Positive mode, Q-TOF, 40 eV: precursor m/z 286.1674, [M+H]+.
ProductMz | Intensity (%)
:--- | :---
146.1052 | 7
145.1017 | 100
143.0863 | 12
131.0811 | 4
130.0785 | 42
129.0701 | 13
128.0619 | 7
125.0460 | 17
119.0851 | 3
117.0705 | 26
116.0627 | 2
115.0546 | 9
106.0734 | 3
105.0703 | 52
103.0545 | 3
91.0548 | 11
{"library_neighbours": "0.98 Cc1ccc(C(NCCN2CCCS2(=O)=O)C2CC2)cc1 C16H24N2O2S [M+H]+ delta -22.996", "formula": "C15H19N5O", "diagnostic_ions": "91.0548 = benzyl/tropylium", "groups": "amide, benzene ring, pyrrolidine", "smiles": "Cc1ccccc1C1CCCN1C(=O)CCc1nn[nH]n1"}
